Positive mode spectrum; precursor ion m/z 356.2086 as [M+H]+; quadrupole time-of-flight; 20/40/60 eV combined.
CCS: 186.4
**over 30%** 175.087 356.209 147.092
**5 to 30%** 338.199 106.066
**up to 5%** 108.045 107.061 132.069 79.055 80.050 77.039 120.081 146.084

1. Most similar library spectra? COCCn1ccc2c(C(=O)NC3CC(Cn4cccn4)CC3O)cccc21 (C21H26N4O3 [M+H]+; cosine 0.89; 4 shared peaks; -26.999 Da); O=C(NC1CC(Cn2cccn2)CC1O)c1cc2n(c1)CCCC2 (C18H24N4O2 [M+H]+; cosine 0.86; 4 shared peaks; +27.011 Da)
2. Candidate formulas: C14H28F3N5S (-1.2 ppm), C19H25N5O2 (+1.4 ppm), C15H33NO6S (-4.3 ppm), C16H29N5O2S (-8.1 ppm); 34 CHNOPSFCl formulas within 10 ppm
3. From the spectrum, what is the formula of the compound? C19H25N5O2
4. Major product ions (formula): 338.199 C19H24N5O+; 175.087 C10H11N2O+; 147.092 C9H11N2+; 108.045 C6H6NO+; 106.066 C7H8N+
5. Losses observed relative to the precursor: H2O (water) to 338.199
6. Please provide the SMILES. Cc1nc(C2CC2)nc(C)c1C(=O)NC1CC(Cn2cccn2)CC1O
